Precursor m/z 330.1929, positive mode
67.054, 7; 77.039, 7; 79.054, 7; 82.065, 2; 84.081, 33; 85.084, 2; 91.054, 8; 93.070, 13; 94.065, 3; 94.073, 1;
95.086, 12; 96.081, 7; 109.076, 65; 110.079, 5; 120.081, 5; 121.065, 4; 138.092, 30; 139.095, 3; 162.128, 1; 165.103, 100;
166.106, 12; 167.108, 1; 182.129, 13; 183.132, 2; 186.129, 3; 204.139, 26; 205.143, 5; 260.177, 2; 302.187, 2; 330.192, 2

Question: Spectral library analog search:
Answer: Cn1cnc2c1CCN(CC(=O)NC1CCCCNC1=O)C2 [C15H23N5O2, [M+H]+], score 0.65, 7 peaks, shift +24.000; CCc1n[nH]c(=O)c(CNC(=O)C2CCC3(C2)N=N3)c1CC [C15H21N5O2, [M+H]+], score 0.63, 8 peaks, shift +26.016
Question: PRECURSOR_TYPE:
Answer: [M+H]+
Question: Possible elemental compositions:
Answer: C17H23N5O2 (+1.4 ppm), C17H31NOS2 (+2.8 ppm), C14H27ClF3N3 (+3.2 ppm), C15H28N3O3P (-3.7 ppm), C13H29ClFN3O3 (-7.7 ppm); 26 CHNOPSFCl formulas within 10 ppm
Question: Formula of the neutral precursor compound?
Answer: C17H23N5O2
Question: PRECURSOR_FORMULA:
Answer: C17H24N5O2+
Question: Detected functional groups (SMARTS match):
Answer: amide; alkyne
Question: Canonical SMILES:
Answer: C#CCCC1(CCC(=O)NC2(c3noc(CC)n3)CCCC2)N=N1
Question: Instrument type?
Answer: Bruker timsTOF Pro 2
Question: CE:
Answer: 20 eV
Question: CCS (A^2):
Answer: 173.3
